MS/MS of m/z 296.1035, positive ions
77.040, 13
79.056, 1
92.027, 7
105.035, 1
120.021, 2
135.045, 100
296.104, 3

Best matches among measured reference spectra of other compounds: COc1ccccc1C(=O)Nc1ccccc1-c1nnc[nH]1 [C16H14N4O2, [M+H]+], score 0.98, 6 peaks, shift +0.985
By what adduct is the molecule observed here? [M+H]+
Provide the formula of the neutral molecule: C16H13N3O3
Determine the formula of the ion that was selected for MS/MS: C16H14N3O3+
Label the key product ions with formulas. 135.045 C8H7O2+, 77.040 C6H5+
Moieties: amide; methoxy; benzene ring
Structure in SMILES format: COc1ccccc1C(=O)Nc1nonc1-c1ccccc1
MS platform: Bruker timsTOF Pro 2
Collision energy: 20/40/60 eV combined
CCS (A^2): 161.1
